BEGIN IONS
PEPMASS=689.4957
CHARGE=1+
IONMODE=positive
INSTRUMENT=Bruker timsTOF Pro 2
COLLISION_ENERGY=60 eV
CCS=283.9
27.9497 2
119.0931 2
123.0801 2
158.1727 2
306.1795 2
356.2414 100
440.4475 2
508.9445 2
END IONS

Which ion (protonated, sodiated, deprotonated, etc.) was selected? [2M+Na]+. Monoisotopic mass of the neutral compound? 333.2529. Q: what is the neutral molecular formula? C18H31N5O. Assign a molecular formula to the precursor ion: C36H62N10NaO2+. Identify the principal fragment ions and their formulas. 356.2414 C18H31N5NaO+. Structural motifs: amide, tertiary amine, piperazine, pyrrolidine, pyrazole. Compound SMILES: Cc1nn(C(C)C)cc1CN1CCN(C(=O)C2CCCN2C)CC1.
